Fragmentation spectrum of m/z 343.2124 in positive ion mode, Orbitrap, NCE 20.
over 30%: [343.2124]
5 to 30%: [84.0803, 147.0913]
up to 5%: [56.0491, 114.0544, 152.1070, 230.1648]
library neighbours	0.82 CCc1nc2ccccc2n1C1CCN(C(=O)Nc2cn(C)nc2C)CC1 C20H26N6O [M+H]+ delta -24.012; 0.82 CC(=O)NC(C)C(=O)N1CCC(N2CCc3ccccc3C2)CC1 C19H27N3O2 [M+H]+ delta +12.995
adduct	[M+H]+
candidate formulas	C15H31FO7 (-0.8 ppm), C19H26N4O2 (-1.3 ppm), C11H28ClFN8O (-2.2 ppm), C14H26F4N4O (+2.5 ppm), C16H27FN4O3 (-4.7 ppm); 18 CHNOPSFCl formulas within 5 ppm
formula	C19H26N4O2
precursor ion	C19H27N4O2+
diagnostic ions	84.0803 = tetrahydropyridinium (piperidine type)
rdbe	9
smiles	CCc1nc2ccccc2n1C1CCN(C(=O)C(C)NC(C)=O)CC1
